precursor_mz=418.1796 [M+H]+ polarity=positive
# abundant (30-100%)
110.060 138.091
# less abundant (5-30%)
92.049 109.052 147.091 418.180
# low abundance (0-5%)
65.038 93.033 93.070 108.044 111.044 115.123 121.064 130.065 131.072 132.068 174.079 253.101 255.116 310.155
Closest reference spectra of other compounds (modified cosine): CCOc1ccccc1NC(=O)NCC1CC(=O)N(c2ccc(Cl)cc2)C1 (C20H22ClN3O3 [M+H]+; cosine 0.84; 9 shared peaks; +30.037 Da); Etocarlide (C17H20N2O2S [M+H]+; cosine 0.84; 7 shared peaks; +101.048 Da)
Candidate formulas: C12H29FN7O4PS (0.0 ppm), C21H27N3O4S (+0.2 ppm), C13H26ClF6N5O (-1.6 ppm), C11H28FN9O3S2 (-4.2 ppm), C17H26F2N5O3P (-4.3 ppm); 65 CHNOPSFCl formulas within 5 ppm
Molecular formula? C21H27N3O4S
Which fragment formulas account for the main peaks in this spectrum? 147.091 C9H11N2+; 138.091 C8H12NO+; 110.060 C6H8NO+; 109.052 C6H7NO+; 92.049 C6H6N+
SMILES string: CCCS(=O)(=O)N1CCCc2cc(NC(=O)Nc3ccccc3OCC)ccc21
Instrument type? Orbitrap ID-X
CE: merged NCE 20/30/60
